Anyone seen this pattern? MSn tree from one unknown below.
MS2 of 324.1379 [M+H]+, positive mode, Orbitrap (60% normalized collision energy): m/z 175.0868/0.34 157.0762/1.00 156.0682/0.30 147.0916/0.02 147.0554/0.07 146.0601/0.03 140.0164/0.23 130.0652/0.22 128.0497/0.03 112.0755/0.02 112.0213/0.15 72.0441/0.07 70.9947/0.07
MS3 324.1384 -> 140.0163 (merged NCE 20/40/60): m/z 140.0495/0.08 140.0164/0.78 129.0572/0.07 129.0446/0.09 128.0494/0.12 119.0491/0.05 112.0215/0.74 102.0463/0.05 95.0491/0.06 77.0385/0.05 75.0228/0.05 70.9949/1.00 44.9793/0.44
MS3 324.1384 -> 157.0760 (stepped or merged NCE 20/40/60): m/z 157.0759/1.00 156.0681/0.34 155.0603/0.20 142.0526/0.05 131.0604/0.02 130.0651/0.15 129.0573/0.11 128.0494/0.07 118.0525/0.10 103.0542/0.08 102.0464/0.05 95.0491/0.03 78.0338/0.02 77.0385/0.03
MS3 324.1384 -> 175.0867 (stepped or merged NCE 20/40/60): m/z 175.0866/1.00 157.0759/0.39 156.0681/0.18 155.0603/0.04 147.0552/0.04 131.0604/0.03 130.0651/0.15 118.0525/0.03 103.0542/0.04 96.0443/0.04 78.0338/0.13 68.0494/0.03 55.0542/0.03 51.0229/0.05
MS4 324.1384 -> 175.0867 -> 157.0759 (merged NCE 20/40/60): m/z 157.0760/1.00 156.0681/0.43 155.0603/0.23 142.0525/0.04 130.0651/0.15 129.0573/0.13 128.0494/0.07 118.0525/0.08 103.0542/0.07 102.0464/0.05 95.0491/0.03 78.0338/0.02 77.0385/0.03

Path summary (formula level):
C15H22N3O3S+ -(C9H16N2O2)-> C6H6NOS+
C15H22N3O3S+ -(C5H13NO3S)-> C10H9N2+
C15H22N3O3S+ -(C5H11NO2S)-> C10H11N2O+ -(H2O)-> C10H9N2+
Formula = C15H21N3O3S
Smiles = CS(=O)(=O)C1CCN(C(=O)c2cccnc2N2CCCC2)C1
